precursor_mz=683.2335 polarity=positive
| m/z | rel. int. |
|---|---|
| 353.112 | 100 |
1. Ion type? [2M+Na]+
2. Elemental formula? C17H18N2O5
3. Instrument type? Bruker timsTOF Pro 2
4. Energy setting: 40 eV
5. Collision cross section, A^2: 244.3
